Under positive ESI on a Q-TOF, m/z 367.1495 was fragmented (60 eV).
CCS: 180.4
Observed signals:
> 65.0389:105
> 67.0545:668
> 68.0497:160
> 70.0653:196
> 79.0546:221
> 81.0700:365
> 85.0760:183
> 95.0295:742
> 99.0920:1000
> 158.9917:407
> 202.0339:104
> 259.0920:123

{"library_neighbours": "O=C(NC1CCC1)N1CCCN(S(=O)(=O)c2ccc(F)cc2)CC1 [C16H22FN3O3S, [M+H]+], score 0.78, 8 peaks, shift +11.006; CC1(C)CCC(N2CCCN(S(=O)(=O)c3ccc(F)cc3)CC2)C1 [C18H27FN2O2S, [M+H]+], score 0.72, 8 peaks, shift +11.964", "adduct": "[M+H]+", "neutral_mass": "366.1413", "candidate_formulas": "C18H23FN2O3S (+2.4 ppm), C12H24Cl2N8O (-7.6 ppm), C9H22F3N6O4P (+8.2 ppm), C14H27Cl2F3N2O (-8.3 ppm); 95 CHNOPSFCl formulas within 10 ppm", "formula": "C18H23FN2O3S", "smiles": "C1CN(S(=O)(=O)c2ccc(F)cc2)CCCN1C(=O)CC1C=CCC1"}
